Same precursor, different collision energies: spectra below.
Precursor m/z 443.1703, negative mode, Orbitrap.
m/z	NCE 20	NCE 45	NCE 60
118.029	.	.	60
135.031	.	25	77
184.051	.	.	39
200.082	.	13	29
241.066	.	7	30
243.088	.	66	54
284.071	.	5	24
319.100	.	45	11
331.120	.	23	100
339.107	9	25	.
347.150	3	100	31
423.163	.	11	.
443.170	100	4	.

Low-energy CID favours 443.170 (C23H22F3N4O2-), whereas high-energy CID favours 331.120 (C19H15N4O2-).
ADDUCT	[M-H]-
FRAGMENTS	423.163 C23H21F2N4O2-, 347.150 C20H19N4O2-, 331.120 C19H15N4O2-, 243.088 C12H11N4O2-, 200.082 C11H10N3O-, 135.031 C5H3N4O-, 118.029 C7H4NO-
FORMULA	C23H23F3N4O2
SMILES	COc1ccc(C2CC(C(F)(F)F)n3ncc(C(=O)NCCc4ccccc4)c3N2)cc1
